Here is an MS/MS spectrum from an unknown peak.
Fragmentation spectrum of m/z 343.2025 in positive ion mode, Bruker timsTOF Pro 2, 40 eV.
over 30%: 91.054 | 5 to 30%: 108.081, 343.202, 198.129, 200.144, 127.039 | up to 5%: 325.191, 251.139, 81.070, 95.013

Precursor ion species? [M+H]+. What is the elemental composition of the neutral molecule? C20H26N2O3. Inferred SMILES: COC(=O)C1(C(=O)NC2CCC3CN(Cc4ccccc4)CC32)CC1.
